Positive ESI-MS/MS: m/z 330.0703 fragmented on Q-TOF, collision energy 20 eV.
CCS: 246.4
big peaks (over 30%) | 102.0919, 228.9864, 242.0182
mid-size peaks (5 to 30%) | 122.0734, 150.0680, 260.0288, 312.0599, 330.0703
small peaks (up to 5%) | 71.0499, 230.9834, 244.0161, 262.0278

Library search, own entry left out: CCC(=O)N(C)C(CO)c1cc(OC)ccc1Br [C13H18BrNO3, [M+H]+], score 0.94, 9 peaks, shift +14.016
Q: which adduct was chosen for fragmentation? [M+H]+
Write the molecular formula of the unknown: C14H20BrNO3
Give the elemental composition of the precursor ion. C14H21BrNO3+
Best-matching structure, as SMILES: CCCC(=O)N(C)C(CO)c1cc(OC)ccc1Br
Proposed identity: N-[1-(2-bromo-5-methoxyphenyl)-2-hydroxyethyl]-N-methylbutanamide
